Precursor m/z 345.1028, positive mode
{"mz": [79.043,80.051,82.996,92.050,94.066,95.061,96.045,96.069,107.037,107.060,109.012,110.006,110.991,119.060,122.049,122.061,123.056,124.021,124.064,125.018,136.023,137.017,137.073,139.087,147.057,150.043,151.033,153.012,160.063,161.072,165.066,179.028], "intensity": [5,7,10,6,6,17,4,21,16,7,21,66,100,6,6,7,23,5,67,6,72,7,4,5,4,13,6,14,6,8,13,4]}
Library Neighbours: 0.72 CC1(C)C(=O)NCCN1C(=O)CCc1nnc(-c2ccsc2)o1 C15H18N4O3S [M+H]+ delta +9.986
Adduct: [M+H]+
Candidate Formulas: C18H17ClF4 (+0.1 ppm), C16H16N4O3S (+3.5 ppm), C15H21ClF4S (-9.7 ppm); 94 CHNOPSFCl formulas within 10 ppm
Formula: C16H16N4O3S
Fragments: 124.064 C6H8N2O+, 123.056 C6H7N2O+, 96.069 C5H8N2+
Groups: amide; methoxy; pyridine; thiophene
Smiles: COc1ccc(NC(=O)CCc2nnc(-c3ccsc3)o2)c(C)n1
Instrument: Bruker timsTOF Pro 2
Collision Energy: 60 eV
Ccs: 184.4
